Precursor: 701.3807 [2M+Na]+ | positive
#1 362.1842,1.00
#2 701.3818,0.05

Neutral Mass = 339.1947
Formula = C20H25N3O2
Rdbe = 10
Instrument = Bruker timsTOF Pro 2
Collision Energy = stepped 20/40/60 eV
Ccs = 273.6
